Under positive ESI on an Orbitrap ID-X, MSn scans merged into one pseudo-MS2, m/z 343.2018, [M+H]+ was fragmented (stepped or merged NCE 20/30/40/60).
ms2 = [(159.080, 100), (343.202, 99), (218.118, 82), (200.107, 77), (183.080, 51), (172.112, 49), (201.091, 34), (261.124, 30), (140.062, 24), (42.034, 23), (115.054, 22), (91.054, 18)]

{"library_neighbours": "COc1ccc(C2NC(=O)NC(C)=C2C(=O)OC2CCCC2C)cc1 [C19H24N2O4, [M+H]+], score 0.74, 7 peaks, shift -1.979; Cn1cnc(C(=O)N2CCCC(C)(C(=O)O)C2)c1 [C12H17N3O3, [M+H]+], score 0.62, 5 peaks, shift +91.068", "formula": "C20H26N2O3", "fragments": "218.118 C13H16NO2+, 200.107 C13H14NO+, 159.080 C11H11O+", "smiles": "CCc1ccc(C2NC(=O)NC(C)=C2C(=O)OC2CCCCC2)cc1"}
